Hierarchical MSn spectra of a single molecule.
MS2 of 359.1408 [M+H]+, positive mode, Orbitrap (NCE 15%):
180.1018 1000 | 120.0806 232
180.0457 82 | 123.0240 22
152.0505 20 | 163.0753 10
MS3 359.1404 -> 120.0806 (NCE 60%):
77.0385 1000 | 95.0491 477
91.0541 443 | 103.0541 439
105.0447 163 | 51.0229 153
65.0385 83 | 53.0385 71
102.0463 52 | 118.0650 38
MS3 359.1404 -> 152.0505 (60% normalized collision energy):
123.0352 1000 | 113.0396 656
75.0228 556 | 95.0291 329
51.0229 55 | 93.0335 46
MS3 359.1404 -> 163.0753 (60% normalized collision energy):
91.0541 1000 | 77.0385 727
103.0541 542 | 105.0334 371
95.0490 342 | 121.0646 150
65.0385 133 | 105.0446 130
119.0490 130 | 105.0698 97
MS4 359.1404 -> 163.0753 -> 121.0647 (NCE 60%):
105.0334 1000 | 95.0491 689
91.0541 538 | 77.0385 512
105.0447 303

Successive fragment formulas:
C19H20FN2O4+ -(C11H10FNO4)-> C8H10N+
C19H20FN2O4+ -(C11H13NO3)-> C8H7FNO+
C19H20FN2O4+ -(C9H9FN2O2)-> C10H11O2+ -(C2H2O)-> C8H9O+
Q: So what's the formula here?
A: C19H19FN2O4
Q: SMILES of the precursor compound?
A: COC(=O)C(Cc1ccccc1)NC(=O)CNC(=O)c1ccc(F)cc1
